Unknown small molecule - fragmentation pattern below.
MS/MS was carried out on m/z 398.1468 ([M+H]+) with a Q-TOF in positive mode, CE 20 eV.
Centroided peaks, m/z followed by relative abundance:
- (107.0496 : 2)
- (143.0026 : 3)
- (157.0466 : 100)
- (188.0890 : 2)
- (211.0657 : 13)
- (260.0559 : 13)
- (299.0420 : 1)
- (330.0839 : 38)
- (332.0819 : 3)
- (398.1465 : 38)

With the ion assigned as [M+H]+, the free molecule has mass 398.1468 - 1.0073 = 397.1395.
129 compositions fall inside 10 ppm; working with C17H21F2N5O2S (+2.8 ppm; RDBE 9).
The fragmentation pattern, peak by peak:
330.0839 C12H14F2N5O2S+, loss of C5H8
260.0559 C11H12F2NO2S+, loss of C6H10N4
157.0466 C8H7F2O+, loss of C9H15N5OS
143.0026 C3H3N4OS+, loss of C14H19F2NO
Portions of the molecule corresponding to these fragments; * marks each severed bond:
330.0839 *n1nnnc1SCC(=O)N(C)Cc1ccc(OC(F)F)cc1
260.0559 *SCC(=O)N(C)Cc1ccc(OC(F)F)cc1
157.0466 *Cc1ccc(OC(F)F)cc1
143.0026 *C(=O)CSc1nnnn1*
We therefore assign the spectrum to CN(Cc1ccc(OC(F)F)cc1)C(=O)CSc1nnnn1C1CCCC1, a compound of formula C17H21F2N5O2S.
